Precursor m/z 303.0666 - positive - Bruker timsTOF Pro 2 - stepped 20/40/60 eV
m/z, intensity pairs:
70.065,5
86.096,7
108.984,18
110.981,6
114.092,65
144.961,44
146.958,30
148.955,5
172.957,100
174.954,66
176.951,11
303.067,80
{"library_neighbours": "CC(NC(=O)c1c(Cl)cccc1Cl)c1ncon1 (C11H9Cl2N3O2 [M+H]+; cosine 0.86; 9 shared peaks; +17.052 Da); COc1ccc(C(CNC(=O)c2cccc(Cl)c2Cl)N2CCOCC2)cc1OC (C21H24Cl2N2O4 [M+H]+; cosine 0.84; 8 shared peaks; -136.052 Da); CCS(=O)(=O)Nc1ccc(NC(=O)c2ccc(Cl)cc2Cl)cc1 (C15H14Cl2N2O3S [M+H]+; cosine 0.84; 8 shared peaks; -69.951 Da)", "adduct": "[M+H]+", "neutral_mass": "302.0589", "formula": "C13H16Cl2N2O2", "groups": "amide; tertiary amine; benzene ring; morpholine; aryl chloride", "smiles": "CN1CCOC(CNC(=O)c2ccc(Cl)cc2Cl)C1", "name": "2,4-dichloro-N-[(4-methylmorpholin-2-yl)methyl]benzamide"}
